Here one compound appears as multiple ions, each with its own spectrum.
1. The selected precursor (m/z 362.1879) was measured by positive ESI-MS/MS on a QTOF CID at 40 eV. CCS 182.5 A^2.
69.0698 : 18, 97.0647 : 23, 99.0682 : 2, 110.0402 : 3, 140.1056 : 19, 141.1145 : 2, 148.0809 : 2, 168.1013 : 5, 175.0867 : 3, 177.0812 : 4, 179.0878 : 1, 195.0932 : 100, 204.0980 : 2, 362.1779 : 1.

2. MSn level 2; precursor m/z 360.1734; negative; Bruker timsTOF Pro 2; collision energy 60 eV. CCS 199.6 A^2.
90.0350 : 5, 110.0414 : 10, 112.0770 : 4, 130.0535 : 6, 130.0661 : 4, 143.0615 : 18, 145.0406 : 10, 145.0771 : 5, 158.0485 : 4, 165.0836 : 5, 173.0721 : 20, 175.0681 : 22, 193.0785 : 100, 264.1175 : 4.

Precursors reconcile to 361.1806 from 362.1879 as [M+H]+; 361.1807 from 360.1734 as [M-H]-.
Question: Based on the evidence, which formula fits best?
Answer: C19H24FN3O3
Question: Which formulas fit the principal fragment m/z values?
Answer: from the [M-H]- precursor, 193.0785 C10H10FN2O-; 175.0681 C10H8FN2-; 173.0721 C10H9N2O-; 145.0406 C8H5N2O-; 143.0615 C9H7N2-
Question: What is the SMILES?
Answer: CC(NC(=O)C1CCCC1)C(=O)Nc1ccc(F)c(N2CCCC2=O)c1
Question: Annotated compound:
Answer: 2-(cyclopentylformamido)-N-[4-fluoro-3-(2-oxopyrrolidin-1-yl)phenyl]propanamide
